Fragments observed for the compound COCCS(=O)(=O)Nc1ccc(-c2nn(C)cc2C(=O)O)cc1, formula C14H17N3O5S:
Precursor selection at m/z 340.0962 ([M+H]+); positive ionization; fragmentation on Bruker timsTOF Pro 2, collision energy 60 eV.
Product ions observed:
s, above 30% of base peak: [117.0576; 128.0500; 129.0474; 131.0608; 143.0609; 144.0696; 145.0759; 170.0713; 172.0635; 172.0871; 173.0947; 198.0669]
CCS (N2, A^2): 185.2
